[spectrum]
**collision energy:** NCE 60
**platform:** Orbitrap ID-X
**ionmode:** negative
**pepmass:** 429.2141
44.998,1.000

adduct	[M+HCOO]-
formula	C21H28N4O3
smiles	CCOc1ccc(-c2ccc(=O)n(CCNC(=O)NC3CCCCC3)n2)cc1
